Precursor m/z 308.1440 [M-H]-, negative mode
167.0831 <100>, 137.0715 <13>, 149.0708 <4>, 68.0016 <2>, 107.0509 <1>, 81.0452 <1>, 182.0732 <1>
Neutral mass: 309.1511
Formulas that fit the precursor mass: C15H23N3O2S (+0.6 ppm), C15H20F5N (-1.0 ppm), C23H19N (-1.5 ppm), C11H23N3O7 (-7.5 ppm); 26 CHNOPSFCl formulas within 10 ppm
What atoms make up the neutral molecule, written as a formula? C15H23N3O2S
Functional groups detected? amide
Putative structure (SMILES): O=C(CCC1CCCO1)Nc1nnc(C2CCCCC2)s1
Which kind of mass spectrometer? Bruker timsTOF Pro 2
Which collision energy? 60 eV
Collision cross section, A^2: 183.6
